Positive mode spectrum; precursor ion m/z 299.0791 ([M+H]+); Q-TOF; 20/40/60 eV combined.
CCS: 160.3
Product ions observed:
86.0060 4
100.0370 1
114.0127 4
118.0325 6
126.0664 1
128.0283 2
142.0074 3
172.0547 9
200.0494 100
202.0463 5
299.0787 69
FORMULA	C9H13F3N4O2S
SMILES	S(CC(=O)NCC(F)(F)F)c1nncn1CCOC
